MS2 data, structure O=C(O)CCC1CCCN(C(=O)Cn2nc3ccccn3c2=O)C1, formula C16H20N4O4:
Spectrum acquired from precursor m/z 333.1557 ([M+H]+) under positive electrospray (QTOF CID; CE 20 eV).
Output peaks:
133.041 3 C7H5N2O+
140.108 17 C8H14NO+
148.051 100 C7H6N3O+
152.108 3 C9H14NO+
158.119 5 C8H16NO2+
176.046 57 C8H6N3O2+
195.114 2
211.108 6
239.103 10
287.151 3 C15H19N4O2+
315.146 13 C16H19N4O3+
333.156 89 C16H21N4O4+
